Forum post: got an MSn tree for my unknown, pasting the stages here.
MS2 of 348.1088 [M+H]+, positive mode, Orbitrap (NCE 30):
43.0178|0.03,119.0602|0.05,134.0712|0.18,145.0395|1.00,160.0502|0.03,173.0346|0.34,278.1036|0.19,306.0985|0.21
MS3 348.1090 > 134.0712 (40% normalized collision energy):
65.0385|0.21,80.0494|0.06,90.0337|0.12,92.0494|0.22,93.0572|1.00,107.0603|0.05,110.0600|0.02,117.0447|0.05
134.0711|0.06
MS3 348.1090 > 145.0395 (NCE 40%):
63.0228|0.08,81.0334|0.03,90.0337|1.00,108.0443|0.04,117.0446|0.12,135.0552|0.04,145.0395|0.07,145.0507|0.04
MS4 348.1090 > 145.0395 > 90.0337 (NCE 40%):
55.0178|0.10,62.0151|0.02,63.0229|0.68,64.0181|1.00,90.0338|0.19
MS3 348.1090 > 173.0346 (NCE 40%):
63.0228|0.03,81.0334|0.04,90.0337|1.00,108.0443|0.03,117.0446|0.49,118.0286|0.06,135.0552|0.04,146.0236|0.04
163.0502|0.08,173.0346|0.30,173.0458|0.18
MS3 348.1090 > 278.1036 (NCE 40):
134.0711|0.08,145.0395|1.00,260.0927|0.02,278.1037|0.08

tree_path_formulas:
C18H14N5O3+ -(C11H6N2O3)-> C7H8N3+
C18H14N5O3+ -(C10H9N3O2)-> C8H5N2O+ -(C2HNO)-> C6H4N+
C18H14N5O3+ -(C9H9N3O)-> C9H5N2O2+
{"formula": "C18H13N5O3", "smiles": "n1oc(C)nc1-c1cccc(NC(=O)c2ccc(-c3ncon3)cc2)c1"}
